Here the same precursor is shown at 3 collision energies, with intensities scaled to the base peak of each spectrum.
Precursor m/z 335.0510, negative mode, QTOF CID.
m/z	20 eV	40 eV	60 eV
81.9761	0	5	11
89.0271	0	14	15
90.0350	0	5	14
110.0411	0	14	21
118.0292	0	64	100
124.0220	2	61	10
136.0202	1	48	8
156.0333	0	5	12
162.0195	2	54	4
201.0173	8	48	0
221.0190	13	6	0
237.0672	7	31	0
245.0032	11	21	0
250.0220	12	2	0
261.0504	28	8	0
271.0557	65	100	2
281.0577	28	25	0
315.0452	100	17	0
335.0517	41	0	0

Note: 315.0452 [C15H11N2O4S-] is the top peak at low CE, replaced by 118.0292 [C7H4NO-] once the energy is high.
{"adduct": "[M-H]-", "fragments": "315.0452 C15H11N2O4S-, 261.0504 C13H10FN2OS-, 250.0220 C11H7FN2O2S-, 245.0032 C11H5N2O3S-, 221.0190 C10H6FN2OS-, 162.0195 C8H4NO3-, 136.0202 C7H3FNO-, 124.0220 C6H6NS-", "formula": "C15H13FN2O4S", "smiles": "O=C(O)c1ccc(F)c(NC(=O)c2cnc(C3CCCO3)s2)c1"}
